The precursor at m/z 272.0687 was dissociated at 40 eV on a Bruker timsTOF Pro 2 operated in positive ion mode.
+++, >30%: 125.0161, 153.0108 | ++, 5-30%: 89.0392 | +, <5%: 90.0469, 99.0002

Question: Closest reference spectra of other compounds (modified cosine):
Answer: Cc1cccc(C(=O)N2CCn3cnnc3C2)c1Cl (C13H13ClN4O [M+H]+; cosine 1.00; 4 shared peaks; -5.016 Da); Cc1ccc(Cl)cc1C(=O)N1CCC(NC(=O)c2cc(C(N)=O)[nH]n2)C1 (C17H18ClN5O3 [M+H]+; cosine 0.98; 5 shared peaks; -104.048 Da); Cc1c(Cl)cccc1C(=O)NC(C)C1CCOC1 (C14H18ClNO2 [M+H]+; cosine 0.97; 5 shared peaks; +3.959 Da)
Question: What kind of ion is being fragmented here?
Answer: [M+H]+
Question: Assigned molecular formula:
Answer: C12H14ClNO4
Question: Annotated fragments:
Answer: 153.0108 C8H6ClO+; 125.0161 C7H6Cl+; 89.0392 C7H5+
Question: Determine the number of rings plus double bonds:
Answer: 6
Question: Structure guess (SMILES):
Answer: Cc1ccc(C(=O)NCC(C)(O)C(=O)O)c(Cl)c1
